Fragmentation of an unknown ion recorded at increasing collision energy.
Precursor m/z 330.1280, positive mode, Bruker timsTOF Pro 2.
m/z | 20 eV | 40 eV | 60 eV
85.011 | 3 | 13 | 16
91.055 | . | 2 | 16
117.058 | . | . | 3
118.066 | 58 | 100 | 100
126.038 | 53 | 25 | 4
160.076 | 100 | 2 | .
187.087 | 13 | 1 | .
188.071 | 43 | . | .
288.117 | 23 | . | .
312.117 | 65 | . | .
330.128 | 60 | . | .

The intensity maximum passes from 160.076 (C10H10NO+) at low energy to 118.066 (C8H8N+) at high energy.
- Which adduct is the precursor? [M+H]+
- Assigned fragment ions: 312.117 C17H18N3OS+, 288.117 C15H18N3OS+, 188.071 C11H10NO2+, 187.087 C11H11N2O+, 160.076 C10H10NO+, 126.038 C6H8NS+, 118.066 C8H8N+, 91.055 C7H7+
- Which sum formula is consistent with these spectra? C17H19N3O2S
- Predicted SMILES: CC(=O)N1c2ccccc2CC1C(=O)NCc1nc(C)sc1C
